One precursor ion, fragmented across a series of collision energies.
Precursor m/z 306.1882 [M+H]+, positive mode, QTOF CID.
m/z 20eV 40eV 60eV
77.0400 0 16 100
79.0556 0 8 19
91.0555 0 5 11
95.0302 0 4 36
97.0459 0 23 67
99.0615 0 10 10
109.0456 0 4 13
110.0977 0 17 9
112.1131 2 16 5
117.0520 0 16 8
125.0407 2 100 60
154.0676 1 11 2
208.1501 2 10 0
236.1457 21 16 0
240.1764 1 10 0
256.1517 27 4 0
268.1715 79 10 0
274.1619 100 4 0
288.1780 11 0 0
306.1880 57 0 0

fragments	288.1780 C15H24F2NO2+, 274.1619 C14H22F2NO2+, 256.1517 C14H20F2NO+, 236.1457 C11H20F2NO2+, 117.0520 C6H7F2+, 112.1131 C7H14N+, 110.0977 C7H12N+, 109.0456 C4H7F2O+
formula	C15H25F2NO3
smiles	COCC1CCCCN(C(=O)C(F)(F)C2(O)CCCC2)C1
